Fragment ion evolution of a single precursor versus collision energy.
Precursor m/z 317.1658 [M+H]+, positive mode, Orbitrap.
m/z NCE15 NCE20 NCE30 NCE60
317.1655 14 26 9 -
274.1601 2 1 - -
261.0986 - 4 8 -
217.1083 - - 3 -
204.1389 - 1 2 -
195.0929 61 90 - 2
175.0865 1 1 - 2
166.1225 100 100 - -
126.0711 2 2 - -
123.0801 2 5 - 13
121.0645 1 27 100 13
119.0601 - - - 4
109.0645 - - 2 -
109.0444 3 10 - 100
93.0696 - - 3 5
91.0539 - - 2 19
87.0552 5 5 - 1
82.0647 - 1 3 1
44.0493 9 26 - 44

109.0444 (C7H6F+) becomes the base peak at high energy, while 166.1225 (C10H16NO+) holds that role at low energy.
1. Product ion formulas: 195.0929 C10H12FN2O+, 166.1225 C10H16NO+, 123.0801 C8H11O+, 121.0645 C8H9O+, 109.0444 C7H6F+, 91.0539 C7H7+, 44.0493 C2H6N+
2. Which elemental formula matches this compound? C18H21FN2O2
3. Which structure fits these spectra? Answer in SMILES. C(=O)(NCCOc1cc(C)cc(C)c1)NCc1ccc(F)cc1
